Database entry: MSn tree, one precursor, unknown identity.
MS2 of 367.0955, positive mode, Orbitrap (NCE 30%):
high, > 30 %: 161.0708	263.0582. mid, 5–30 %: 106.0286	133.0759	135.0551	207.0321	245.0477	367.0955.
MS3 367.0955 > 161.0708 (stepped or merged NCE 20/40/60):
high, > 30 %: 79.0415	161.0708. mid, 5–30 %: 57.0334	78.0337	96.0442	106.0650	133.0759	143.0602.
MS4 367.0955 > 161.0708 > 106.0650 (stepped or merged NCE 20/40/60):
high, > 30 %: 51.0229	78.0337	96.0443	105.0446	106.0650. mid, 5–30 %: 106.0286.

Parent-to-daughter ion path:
C19H16ClN4O2+ -(C10H7ClN2O)-> C9H9N2O+ -(C2HNO)-> C7H8N+
What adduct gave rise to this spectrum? [M+H]+. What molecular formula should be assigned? C19H15ClN4O2. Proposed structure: O=C(c1cccnc1)N1CC(n2nc(-c3ccc(Cl)cc3)ccc2=O)C1.
